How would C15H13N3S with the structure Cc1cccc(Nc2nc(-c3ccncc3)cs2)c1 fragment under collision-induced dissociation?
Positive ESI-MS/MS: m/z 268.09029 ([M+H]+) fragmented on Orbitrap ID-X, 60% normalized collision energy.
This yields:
268.09070, 43; 236.11870, 25; 151.03259, 100; 136.02173, 71; 124.02168, 63; 119.06048, 34; 118.05264, 37; 106.05263, 12; 105.04481, 42; 104.04956, 30; 93.05738, 13; 80.04951, 21
